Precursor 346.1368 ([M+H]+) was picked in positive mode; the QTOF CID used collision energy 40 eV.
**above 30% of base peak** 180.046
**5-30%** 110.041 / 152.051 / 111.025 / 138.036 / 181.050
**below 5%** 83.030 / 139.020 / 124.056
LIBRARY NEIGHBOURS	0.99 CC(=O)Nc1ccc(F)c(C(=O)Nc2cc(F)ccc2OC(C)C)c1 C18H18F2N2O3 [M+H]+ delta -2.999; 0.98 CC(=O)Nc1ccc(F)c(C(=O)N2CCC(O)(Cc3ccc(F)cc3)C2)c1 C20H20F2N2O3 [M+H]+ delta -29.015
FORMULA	C18H17F2N3O2
PRECURSOR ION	C18H18F2N3O2+
FRAGMENTS	180.046 C9H7FNO2+
SMILES	C(=O)(Nc1c(F)cccc1NC1CC1)c1cc(NC(C)=O)ccc1F
